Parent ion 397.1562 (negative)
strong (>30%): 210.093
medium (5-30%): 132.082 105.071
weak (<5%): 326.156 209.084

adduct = [M-H]-
formula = C25H22N2O3
fragments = 210.093 C14H12NO-, 132.082 C9H10N-, 105.071 C8H9-
rdbe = 16
smiles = c1c(-c2cccc(NC(=O)C(=O)NCC3Cc4ccccc43)c2)ccc2c1CCO2
instrument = Bruker timsTOF Pro 2
collision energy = 40 eV
ccs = 214.1
